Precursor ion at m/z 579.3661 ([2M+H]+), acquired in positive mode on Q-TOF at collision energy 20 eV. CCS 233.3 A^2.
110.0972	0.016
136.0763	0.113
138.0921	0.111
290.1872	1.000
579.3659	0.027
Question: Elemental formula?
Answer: C16H23N3O2
Question: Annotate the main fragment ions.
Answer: 290.1872 C16H24N3O2+; 138.0921 C8H12NO+; 136.0763 C8H10NO+
Question: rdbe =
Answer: 7
Question: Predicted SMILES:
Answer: CC(C)n1cccc1C(=O)NC12CCCCC1NC(=O)C2
